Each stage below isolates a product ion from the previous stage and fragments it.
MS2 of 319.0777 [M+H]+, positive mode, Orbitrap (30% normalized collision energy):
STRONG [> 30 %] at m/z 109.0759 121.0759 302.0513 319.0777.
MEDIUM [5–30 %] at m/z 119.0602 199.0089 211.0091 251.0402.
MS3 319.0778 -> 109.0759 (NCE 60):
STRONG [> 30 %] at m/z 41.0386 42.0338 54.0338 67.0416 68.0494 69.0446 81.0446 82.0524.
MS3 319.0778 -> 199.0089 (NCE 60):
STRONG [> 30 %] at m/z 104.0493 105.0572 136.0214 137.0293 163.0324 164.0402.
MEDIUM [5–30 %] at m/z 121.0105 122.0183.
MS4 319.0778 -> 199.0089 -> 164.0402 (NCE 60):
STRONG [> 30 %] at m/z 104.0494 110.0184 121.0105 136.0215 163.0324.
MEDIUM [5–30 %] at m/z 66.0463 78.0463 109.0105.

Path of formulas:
C15H16ClN4S+ -(C9H7ClN2S)-> C6H9N2+
C15H16ClN4S+ -(C7H8N2)-> C8H8ClN2S+ -(Cl)-> C8H8N2S+
FORMULA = C15H15ClN4S
SMILES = Cc1ccc(Cl)c2sc(N3CC(Cn4ccnc4)C3)nc12
